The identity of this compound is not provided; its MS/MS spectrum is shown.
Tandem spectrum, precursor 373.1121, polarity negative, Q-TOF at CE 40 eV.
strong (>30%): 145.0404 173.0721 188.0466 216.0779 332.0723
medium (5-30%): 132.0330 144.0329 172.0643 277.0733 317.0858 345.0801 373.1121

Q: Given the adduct [M-H]-, what is the neutral mass? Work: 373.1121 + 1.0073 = 374.1194 Da.
Elemental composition C18H16F2N4O3 (+0.9 ppm, RDBE 12), picked from 120 formulas within 10 ppm.
Explained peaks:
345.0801 C16H11F2N4O3-, loss of ethylene (C2H4)
332.0723 C15H10F2N4O3-, loss of C3H5
216.0779 C11H10N3O2-, loss of C7H5F2NO
188.0466 C9H6N3O2-, loss of C9H9F2NO
173.0721 C10H9N2O-, loss of C8H6F2N2O2
172.0643 C10H8N2O-, loss of C8H7F2N2O2
145.0404 C8H5N2O-, loss of C10H10F2N2O2
144.0329 C8H4N2O-, loss of C10H11F2N2O2
132.0330 C7H4N2O-, loss of C11H11F2N2O2
Annotation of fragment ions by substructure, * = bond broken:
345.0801 *C(*)n1c(=O)[nH]c2cc(C(=O)NCc3ccc(OC(F)F)cn3)ccc21
332.0723 *n1c(=O)[nH]c2cc(C(=O)NCc3ccc(OC(F)F)cn3)ccc21
216.0779 *NC(=O)c1ccc2c(c1)[nH]c(=O)n2C1CC1
188.0466 *CNC(=O)c1ccc2c(c1)[nH]c(=O)n2*
Answer: C18H16F2N4O3, O=C(NCc1ccc(OC(F)F)cn1)c1ccc2c(c1)[nH]c(=O)n2C1CC1
